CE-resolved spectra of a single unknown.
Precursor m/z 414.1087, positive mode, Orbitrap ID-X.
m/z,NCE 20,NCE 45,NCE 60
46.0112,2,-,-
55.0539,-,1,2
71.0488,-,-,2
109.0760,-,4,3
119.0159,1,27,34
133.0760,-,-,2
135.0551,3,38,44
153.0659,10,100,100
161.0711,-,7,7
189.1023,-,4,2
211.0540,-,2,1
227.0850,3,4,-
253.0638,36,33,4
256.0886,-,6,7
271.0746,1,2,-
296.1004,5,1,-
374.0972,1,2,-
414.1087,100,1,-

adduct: [M+H]+
formula: C18H18F3N3O3S
smiles: O=C(Nc1ccccc1C(F)(F)F)c1c2c(nn1C1CCS(=O)(=O)C1)CCC2
